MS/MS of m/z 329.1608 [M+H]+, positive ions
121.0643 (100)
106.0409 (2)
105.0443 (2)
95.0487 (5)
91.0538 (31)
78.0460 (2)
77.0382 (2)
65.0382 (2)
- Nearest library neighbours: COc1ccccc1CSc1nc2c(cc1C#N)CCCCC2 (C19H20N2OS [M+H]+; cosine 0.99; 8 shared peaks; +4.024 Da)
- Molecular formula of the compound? C17H20N4O3
- Give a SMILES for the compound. COc1cccc(CNC(=O)c2cc(N3CCOCC3)ncn2)c1
- MS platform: Orbitrap ID-X
- Energy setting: 60% (normalized)
